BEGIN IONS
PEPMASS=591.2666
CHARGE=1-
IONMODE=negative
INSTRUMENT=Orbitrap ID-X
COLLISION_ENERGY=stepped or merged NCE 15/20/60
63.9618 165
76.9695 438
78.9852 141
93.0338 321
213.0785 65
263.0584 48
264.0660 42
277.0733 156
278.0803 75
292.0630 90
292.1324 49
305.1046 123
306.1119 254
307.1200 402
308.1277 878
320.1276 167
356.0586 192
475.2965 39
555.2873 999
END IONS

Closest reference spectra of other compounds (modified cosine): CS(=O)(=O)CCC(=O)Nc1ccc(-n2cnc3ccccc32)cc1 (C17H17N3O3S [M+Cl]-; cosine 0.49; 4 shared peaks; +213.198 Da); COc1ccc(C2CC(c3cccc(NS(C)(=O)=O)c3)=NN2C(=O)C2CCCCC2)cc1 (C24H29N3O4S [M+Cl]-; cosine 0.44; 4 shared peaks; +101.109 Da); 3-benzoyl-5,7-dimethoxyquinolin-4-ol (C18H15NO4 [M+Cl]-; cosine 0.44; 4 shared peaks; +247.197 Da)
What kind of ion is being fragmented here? [M+Cl]-
What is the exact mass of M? 556.2971
Formula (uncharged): C31H44N2O5S
Major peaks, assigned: 555.2873 C31H43N2O5S-; 475.2965 C30H39N2O3-; 356.0586 C18H14NO5S-; 63.9618 O2S-
Class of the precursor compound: Organic oxygen compounds > Organooxygen compounds > Carbonyl compounds
Which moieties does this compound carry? ketone, tertiary amine, aniline nitrogen, sulfonamide, benzene ring, furan
Title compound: Dronedarone
Proposed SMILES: CCCCc1oc2ccc(NS(C)(=O)=O)cc2c1C(=O)c1ccc(OCCCN(CCCC)CCCC)cc1
